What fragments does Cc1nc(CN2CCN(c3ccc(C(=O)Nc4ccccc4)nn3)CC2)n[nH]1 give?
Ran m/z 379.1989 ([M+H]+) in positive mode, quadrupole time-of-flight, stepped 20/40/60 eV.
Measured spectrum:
92.0498: 161 (C6H6N+), 120.0460: 269 (C7H6NO+), 122.0703: 139 (C6H8N3+), 241.1084: 881 (C13H13N4O+), 267.1241: 202 (C15H15N4O+), 286.1413: 1000 (C13H16N7O+), 296.1511: 148 (C16H18N5O+), 379.1989: 982 (C19H23N8O+)
CCS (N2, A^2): 204.3
